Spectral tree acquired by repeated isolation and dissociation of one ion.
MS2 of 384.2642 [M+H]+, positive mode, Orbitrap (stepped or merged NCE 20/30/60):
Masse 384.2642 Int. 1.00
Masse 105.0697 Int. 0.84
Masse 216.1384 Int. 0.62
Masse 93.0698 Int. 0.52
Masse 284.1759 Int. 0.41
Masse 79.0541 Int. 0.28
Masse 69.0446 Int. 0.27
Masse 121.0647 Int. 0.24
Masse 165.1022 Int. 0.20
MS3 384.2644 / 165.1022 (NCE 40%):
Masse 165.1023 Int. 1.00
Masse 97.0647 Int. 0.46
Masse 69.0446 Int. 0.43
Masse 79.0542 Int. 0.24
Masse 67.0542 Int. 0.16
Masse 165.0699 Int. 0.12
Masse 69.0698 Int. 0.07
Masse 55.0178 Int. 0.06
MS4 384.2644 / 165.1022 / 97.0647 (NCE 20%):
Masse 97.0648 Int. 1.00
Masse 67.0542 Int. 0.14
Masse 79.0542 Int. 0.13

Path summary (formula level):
C23H34N3O2+, minus C14H21NO gives C9H13N2O+, minus C3H4N2 gives C6H9O+
- What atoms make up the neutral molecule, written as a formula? C23H33N3O2
- Connectivity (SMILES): OC1CC(Cn2cccn2)CC1NCc1ccccc1COC1CCCCC1
